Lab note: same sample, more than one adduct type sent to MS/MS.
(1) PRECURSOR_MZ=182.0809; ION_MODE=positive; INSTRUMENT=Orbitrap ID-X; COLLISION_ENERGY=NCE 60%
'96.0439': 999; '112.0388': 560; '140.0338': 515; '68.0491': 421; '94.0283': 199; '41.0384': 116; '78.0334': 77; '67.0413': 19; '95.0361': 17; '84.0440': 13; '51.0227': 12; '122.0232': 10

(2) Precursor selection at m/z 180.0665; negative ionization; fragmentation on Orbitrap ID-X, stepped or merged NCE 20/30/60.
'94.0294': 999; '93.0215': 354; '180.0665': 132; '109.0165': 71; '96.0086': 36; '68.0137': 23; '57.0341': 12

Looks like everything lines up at 181.0736 from 182.0809 as [M+H]+; 181.0738 from 180.0665 as [M-H]- neutral.
{"formula": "C9H11NO3", "fragments": "from the [M-H]- precursor, 109.0165 C5H3NO2-, 94.0294 C5H4NO-, 93.0215 C5H3NO-", "smiles": "OC(=O)c1cncc(OC(C)C)c1", "name": "5-Isopropoxynicotinic acid"}
